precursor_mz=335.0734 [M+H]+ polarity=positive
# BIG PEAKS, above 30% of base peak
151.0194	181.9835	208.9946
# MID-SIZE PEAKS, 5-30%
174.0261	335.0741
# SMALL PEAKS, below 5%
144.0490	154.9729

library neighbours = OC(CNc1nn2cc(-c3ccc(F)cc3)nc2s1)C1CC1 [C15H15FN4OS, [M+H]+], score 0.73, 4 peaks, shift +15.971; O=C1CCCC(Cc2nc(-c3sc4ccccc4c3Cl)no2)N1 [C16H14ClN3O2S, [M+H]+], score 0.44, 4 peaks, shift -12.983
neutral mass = 334.0655
candidate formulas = C15H15ClN4OS (+1.8 ppm), C13H20ClN2O2PS (-3.1 ppm), C10H15ClF4N4S (+5.7 ppm), C16H16ClN2O2P (+7.0 ppm); 104 CHNOPSFCl formulas within 10 ppm
formula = C15H15ClN4OS
precursor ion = C15H16ClN4OS+
smiles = OCC1CCN(c2nn3cc(-c4ccc(Cl)cc4)nc3s2)C1
instrument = Bruker timsTOF Pro 2
collision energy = 40 eV
ccs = 180.7
